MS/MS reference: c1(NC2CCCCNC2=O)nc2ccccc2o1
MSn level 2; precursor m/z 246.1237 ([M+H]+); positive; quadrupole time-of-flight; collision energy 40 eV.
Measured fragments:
84.0808 <100> "C5H10N+" / 135.0558 <21> "C7H7N2O+" / 147.0559 <3> "C8H7N2O+" / 173.0716 <10> "C10H9N2O+" /
201.1023 <5> "C12H13N2O+"
